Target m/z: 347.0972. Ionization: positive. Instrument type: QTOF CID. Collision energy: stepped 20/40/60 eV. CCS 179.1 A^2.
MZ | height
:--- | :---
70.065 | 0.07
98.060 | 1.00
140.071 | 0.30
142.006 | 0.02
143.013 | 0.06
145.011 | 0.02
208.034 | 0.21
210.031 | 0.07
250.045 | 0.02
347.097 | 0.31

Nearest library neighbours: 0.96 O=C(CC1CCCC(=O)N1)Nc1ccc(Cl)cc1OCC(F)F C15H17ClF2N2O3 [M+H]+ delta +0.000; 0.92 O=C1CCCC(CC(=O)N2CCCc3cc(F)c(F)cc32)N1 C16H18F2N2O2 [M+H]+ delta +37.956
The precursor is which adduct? [M+H]+
Candidate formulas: C15H17ClF2N2O3 (+1.0 ppm), C10H15ClN8O4 (-1.6 ppm), C19H14N4OS (+3.2 ppm), C14H19ClN2O6 (-9.4 ppm); 99 CHNOPSFCl formulas within 10 ppm
Q: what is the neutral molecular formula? C15H17ClF2N2O3
Annotation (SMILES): O=C(CC1CCCC(=O)N1)Nc1cccc(Cl)c1OCC(F)F
